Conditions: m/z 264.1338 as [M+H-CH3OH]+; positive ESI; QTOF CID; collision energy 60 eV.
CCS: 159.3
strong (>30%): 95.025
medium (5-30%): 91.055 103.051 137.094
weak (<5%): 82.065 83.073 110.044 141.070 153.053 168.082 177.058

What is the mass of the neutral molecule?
295.1532
Identify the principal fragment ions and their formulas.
95.025 C4H3N2O+; 83.073 C5H9N+; 82.065 C5H8N+
Molecular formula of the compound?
C14H21N3O4
Detected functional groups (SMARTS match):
carboxylic acid; amide; methoxy; pyrrolidine; pyrazole
Can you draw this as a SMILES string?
CCCn1cc(C(=O)N2CCCC2(COC)C(=O)O)cn1
